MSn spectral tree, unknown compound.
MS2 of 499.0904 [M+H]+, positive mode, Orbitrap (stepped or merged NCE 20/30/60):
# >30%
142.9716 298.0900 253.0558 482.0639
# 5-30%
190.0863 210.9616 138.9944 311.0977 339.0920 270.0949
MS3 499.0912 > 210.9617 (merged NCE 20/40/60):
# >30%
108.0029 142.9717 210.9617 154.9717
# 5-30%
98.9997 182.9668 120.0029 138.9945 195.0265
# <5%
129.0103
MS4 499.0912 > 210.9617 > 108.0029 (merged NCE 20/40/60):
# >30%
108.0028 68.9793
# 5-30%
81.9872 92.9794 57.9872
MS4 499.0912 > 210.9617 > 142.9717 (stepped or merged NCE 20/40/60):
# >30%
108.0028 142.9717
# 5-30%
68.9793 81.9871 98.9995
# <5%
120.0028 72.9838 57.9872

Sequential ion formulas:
C25H24ClN2O3S2+ -(C16H20N2OS)-> C9H4ClO2S+ -(C3ClO2)-> C6H4S+
C25H24ClN2O3S2+ -(C16H20N2OS)-> C9H4ClO2S+ -(C3O2)-> C6H4ClS+
Formula: C25H23ClN2O3S2
Smiles: c1sccc1C1(c2ccc(N3CCOCC3)cc2)CC(O)=C(Sc2ccccc2Cl)C(=O)N1
Name: GNE-140
